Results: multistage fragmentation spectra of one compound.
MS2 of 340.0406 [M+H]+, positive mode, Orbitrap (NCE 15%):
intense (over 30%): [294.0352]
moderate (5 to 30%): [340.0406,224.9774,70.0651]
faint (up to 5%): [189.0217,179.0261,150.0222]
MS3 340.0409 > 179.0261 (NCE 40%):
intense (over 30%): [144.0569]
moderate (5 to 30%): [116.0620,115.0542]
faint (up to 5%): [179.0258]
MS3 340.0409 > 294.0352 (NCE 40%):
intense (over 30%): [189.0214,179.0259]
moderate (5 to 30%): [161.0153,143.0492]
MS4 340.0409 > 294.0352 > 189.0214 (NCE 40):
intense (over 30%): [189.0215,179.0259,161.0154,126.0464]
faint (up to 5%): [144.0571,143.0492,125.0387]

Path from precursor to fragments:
C15H15ClNO4S+ -(CH2O2)-> C14H13ClNO2S+
formula	C15H14ClNO4S
smiles	O=C(O)C1CCCN1S(=O)(=O)c1cccc2cccc(Cl)c12
